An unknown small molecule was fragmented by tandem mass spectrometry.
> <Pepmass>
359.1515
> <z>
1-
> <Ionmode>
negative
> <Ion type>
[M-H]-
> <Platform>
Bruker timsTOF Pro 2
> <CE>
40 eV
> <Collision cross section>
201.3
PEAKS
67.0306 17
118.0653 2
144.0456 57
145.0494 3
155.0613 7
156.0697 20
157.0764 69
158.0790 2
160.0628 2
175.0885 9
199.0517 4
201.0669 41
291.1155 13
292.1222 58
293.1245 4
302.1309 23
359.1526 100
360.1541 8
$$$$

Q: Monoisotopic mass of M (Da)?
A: 360.1586
Q: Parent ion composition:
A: C21H19N4O2-
Q: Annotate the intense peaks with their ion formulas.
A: 302.1309 C19H16N3O-, 292.1222 C18H16N2O2-, 201.0669 C11H9N2O2-, 157.0764 C10H9N2-, 144.0456 C9H6NO-
Q: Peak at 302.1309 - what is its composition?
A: C19H16N3O-
Q: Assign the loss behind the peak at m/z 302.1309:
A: C2H3NO
Q: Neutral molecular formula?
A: C21H20N4O2
Q: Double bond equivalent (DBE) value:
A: 14
Q: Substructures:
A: amide; lactam; benzene ring; imidazole
Q: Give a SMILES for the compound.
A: CN1CCc2ccc(NC(=O)c3ccc(Cn4ccnc4)cc3)cc2C1=O
Q: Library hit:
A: 4-[(1H-imidazol-1-yl)methyl]-N-(2-methyl-1-oxo-1,2,3,4-tetrahydroisoquinolin-7-yl)benzamide
